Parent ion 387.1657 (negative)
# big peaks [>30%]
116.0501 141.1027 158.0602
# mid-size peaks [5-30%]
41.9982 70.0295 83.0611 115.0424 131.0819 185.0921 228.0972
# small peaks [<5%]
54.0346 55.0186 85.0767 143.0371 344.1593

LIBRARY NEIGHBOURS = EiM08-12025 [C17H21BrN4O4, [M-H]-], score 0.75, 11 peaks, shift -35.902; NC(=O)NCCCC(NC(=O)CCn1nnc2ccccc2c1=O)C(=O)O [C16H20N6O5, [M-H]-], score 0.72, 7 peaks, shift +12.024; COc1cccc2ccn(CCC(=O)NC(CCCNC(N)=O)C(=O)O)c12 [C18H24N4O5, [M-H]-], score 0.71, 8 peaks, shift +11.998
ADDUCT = [M-H]-
FORMULA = C19H24N4O5
PRECURSOR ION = C19H23N4O5-
SMILES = O=C(C)c1cn(CCC(=O)NC(CCCNC(N)=O)C(=O)O)c2ccccc12
INSTRUMENT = Orbitrap ID-X, MSn scans merged into one pseudo-MS2
COLLISION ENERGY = NCE 20/30/40/60 merged
